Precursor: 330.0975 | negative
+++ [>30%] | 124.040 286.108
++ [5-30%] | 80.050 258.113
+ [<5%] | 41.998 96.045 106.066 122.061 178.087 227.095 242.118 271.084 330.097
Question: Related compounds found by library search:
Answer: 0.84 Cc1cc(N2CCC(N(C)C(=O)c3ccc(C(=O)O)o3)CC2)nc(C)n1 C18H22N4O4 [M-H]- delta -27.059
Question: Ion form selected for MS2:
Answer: [M-H]-
Question: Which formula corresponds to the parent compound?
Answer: C17H17NO6
Question: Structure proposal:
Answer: COc1cccc2c1OCC(NC(=O)c1cc(C)c(C(=O)O)o1)C2
Question: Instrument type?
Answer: Orbitrap ID-X
Question: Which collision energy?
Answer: NCE 20
